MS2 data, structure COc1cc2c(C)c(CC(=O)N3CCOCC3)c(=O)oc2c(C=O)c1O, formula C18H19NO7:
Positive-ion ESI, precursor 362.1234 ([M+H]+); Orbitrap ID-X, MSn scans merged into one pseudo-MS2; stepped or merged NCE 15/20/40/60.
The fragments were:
mz,intensity
78.0464,3
91.0543,7
105.0335,7
148.0519,21
174.0313,12
176.0470,34
192.0418,4
217.0499,16
219.0654,55
235.0603,17
247.0603,100
275.0558,46
